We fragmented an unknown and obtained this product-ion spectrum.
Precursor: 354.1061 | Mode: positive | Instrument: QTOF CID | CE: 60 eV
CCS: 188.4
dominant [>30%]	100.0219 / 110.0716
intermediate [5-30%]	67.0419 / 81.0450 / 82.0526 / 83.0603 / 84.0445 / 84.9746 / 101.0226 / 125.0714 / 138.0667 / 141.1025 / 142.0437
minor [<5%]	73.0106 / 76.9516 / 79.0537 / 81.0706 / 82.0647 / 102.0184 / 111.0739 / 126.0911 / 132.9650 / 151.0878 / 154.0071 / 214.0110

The [M+H]+ assignment implies a neutral mass of 354.1061 - 1.0073 = 353.0988 Da.
Tolerance 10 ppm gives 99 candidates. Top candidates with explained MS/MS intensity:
C11H20FN5O3S2 -1.0 ppm, 99%
C14H19N5O2S2 +2.3 ppm, 99%
C12H24N3O3PS2 -2.4 ppm, 99%
C11H18ClF2N7S -3.6 ppm, 99%
Result: C14H19N5O2S2 (+2.3 ppm, RDBE 8). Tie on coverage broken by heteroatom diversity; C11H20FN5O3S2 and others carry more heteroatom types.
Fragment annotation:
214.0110 C7H8N3OS2+, loss of C7H12N2O
151.0878 C8H11N2O+, loss of C6H9N3OS2
142.0437 C5H8N3S+, loss of C9H12N2O2S
141.1025 C7H13N2O+, loss of C7H7N3OS2
125.0714 C6H9N2O+, loss of C8H11N3OS2
83.0603 C4H7N2+, loss of C10H13N3O2S2
82.0526 C4H6N2+, loss of C10H14N3O2S2
81.0450 C4H5N2+, loss of C10H15N3O2S2
Q: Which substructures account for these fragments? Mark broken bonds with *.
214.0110 *C(=O)CSc1nnc(NC2CC2)s1
142.0437 *c1nnc(NC2CC2)s1
141.1025 *Nc1cc(C(C)(C)C)no1
Spectrum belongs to N-(3-tert-butyl-1,2-oxazol-5-yl)-2-{[5-(cyclopropylamino)-1,3,4-thiadiazol-2-yl]sulfanyl}acetamide (C14H19N5O2S2); structure given as CC(C)(C)c1cc(NC(=O)CSc2nnc(NC3CC3)s2)on1.
